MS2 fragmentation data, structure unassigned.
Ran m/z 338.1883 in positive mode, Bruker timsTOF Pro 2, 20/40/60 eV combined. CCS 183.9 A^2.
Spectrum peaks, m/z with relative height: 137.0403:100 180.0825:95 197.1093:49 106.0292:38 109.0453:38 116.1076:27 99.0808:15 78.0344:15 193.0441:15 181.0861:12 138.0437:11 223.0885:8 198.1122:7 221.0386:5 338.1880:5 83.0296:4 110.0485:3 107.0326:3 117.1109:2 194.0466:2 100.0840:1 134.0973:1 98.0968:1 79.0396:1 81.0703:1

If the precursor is [M+H]+, then M = 338.1883 - 1.0073 = 337.1810 Da.
Within 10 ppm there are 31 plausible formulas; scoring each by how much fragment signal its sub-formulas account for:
C17H24FN3O3 +2.5 ppm, 94%
C17H27N3O2S -4.1 ppm, 88%
C20H23N3O2 +5.9 ppm, 84%
C10H21F2N9O2 +7.1 ppm, 86%
Result: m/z 109.0453 explained (C7H6F+, C17H24FN3O3); not explained (C17H27N3O2S).
Result: C17H24FN3O3 explains the most MS/MS signal at +2.5 ppm, RDBE 7.
The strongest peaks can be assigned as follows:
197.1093 C10H14FN2O+, loss of C7H11NO2
180.0825 C10H11FNO+, loss of C7H14N2O2
137.0403 C8H6FO+, loss of C9H19N3O2
109.0453 C7H6F+, loss of C10H19N3O3; fluorobenzyl
106.0292 C6H4NO+, loss of C11H21FN2O2
Substructures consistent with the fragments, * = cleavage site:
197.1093 *NCCNC(=O)c1ccc(C)c(F)c1
180.0825 *CCNC(=O)c1ccc(C)c(F)c1
137.0403 *C(=O)c1ccc(C)c(F)c1
109.0453 *c1ccc(C)c(F)c1
Our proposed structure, Cc1ccc(C(=O)NCCNC(=O)NC(C)C2CCCO2)cc1F, matches the formula C17H24FN3O3.
